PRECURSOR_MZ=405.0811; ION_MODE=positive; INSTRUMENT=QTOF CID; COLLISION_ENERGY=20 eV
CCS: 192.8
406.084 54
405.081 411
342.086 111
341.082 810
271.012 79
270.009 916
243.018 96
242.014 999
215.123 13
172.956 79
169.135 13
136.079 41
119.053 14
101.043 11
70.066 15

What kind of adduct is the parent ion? [M+H]+. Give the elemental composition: C17H22Cl2N2O3S. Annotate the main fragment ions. 341.082 C16H19Cl2N2O2+; 270.009 C12H10Cl2NO2+; 242.014 C11H10Cl2NO+; 172.956 C7H3Cl2O+; 136.079 C5H14NOS+. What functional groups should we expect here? amide; benzene ring; pyrrolidine; aryl chloride. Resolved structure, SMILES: CC(CCS(C)=O)NC(=O)C1CCCN1C(=O)c1cc(Cl)cc(Cl)c1. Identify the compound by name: 1-(3,5-dichlorobenzoyl)-N-(4-methanesulfinylbutan-2-yl)pyrrolidine-2-carboxamide.
